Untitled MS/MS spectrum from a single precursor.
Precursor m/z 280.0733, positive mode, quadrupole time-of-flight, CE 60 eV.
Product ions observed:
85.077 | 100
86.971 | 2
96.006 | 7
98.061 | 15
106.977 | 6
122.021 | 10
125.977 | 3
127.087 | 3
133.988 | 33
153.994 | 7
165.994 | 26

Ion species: [M+H]+. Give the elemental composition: C10H12F3N3OS. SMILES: O=C1CCN(Cc2nc(C(F)(F)F)cs2)CCN1.
